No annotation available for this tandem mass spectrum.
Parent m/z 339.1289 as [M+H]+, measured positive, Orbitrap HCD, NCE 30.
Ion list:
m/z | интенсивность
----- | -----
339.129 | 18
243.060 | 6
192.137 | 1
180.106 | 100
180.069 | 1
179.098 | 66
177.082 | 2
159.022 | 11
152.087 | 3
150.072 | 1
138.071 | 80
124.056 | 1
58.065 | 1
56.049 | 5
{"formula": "C15H19FN4O2S", "groups": "aniline nitrogen, sulfonamide, benzene ring, piperazine, pyrazole, aryl fluoride", "smiles": "Cc1nn(C)cc1S(=O)(=O)N1CCN(c2ccccc2F)CC1"}
